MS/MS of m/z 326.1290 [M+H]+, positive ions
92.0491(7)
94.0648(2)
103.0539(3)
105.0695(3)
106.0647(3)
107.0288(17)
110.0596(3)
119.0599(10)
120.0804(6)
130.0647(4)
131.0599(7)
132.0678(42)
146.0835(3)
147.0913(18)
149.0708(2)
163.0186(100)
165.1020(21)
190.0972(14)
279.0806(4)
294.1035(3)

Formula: C18H16FN3O2
Precursor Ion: C18H17FN3O2+
Fragments: 163.0186 C9H4FO2+, 147.0913 C9H11N2+, 132.0678 C8H8N2+
Smiles: CCc1cc(C2CC2)nc(NC(=O)c2cc3cc(F)ccc3o2)n1
Instrument: Orbitrap ID-X
Collision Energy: NCE 60
